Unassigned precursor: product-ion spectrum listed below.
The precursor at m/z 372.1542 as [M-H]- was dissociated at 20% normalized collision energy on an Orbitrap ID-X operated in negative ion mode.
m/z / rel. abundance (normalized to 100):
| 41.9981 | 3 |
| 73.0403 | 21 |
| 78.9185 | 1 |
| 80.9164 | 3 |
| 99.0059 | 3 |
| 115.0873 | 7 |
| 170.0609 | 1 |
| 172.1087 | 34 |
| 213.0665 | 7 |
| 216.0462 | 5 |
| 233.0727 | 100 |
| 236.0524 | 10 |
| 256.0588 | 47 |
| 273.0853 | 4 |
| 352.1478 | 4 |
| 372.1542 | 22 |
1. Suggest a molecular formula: C17H22F3N3O3
2. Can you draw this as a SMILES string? CC(C)(C)NC(=O)NC(=O)CNC1Cc2ccccc2OC1C(F)(F)F
